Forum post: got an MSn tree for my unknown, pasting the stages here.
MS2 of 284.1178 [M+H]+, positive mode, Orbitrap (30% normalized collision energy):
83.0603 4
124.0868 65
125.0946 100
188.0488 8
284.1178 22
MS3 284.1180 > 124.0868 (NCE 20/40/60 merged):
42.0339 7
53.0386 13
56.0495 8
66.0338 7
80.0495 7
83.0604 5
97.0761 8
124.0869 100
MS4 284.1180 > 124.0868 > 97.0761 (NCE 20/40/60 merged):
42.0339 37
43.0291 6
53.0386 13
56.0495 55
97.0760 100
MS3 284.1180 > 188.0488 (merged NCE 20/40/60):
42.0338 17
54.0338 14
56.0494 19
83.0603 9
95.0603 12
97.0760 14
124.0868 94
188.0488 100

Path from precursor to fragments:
C11H18N5O2S+ -(C5H8N2O2S)-> C6H10N3+ -(CHN)-> C5H9N2+
C11H18N5O2S+ -(C5H8N2)-> C6H10N3O2S+
From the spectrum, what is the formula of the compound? C11H17N5O2S. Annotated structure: CCn1cc(S(=O)(=O)Nc2c(C)c(C)nn2C)cn1.
